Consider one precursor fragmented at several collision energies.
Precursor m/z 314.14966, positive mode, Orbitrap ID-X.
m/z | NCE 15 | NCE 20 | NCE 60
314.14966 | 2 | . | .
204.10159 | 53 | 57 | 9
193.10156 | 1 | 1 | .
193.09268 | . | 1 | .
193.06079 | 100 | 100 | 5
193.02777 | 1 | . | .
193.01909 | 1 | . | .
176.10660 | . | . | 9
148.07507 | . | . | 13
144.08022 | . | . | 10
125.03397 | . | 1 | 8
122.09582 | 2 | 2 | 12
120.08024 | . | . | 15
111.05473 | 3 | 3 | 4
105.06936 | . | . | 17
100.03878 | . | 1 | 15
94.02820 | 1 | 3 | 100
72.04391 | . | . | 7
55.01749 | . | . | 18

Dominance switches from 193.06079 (C9H9N2O3+) to 94.02820 (C5H4NO+) across the collision energy range.
Adduct	[M+H]+
Fragments	204.10159 C12H14NO2+, 193.06079 C9H9N2O3+, 148.07507 C9H10NO+, 122.09582 C8H12N+, 120.08024 C8H10N+, 105.06936 C8H9+, 100.03878 C4H6NO2+, 94.02820 C5H4NO+
Formula	C17H19N3O3
Smiles	Cc1ccc(NC(=O)CCC(=O)NN=Cc2ccco2)c(C)c1
